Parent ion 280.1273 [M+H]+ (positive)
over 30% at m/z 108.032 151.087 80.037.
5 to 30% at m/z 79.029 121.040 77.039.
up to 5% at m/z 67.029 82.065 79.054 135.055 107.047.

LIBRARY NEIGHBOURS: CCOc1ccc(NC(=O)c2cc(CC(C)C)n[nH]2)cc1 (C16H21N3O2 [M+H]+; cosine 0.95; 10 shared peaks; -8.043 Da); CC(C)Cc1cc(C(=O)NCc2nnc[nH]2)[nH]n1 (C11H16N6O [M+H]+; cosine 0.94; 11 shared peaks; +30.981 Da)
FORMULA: C11H16F3N3O2
GROUPS: amide; alcohol; pyrazole; trifluoromethyl
SMILES: CC(C)Cc1cc(C(=O)NCC(O)C(F)(F)F)[nH]n1
INSTRUMENT: Bruker timsTOF Pro 2
COLLISION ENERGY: 60 eV
CCS: 161.6
